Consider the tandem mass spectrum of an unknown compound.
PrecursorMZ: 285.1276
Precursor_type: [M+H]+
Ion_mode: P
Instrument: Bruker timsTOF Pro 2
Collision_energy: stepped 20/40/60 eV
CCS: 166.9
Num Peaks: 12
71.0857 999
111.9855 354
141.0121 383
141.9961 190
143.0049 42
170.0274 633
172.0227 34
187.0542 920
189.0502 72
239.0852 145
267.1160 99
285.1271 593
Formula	C13H20N2O3S
Groups	ester; amide; thiazole
Smiles	O=C(NCc1nc(C(=O)OCC)cs1)C(C)(C)CC
